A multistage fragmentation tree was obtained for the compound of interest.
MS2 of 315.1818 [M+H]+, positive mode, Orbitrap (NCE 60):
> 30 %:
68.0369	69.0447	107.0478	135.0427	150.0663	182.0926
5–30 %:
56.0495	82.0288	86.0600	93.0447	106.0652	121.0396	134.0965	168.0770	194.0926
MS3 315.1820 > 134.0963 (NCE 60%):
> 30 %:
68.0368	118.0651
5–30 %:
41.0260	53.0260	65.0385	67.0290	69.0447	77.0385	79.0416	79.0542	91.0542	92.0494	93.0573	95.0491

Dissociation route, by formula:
C17H23N4O2+ -(C8H11N3O2)-> C9H12N+
Suggest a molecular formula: C17H22N4O2. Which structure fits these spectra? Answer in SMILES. COCc1nc(OC)cc(N2CC(C)(C)C2c2cccnc2)n1.
